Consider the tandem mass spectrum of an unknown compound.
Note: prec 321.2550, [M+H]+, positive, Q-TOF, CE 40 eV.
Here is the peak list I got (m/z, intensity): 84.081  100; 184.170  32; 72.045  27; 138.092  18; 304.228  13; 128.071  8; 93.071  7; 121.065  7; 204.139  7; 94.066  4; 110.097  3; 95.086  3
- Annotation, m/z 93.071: C7H9+
- Characteristic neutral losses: H3N (ammonia) to 304.228
- Is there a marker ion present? 84.081 = tetrahydropyridinium (piperidine type)
- Which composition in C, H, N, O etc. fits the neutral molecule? C19H32N2O2
- Please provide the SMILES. NC1C2CCC(C2)C1C(=O)N1CCC(OCC2CCCC2)CC1
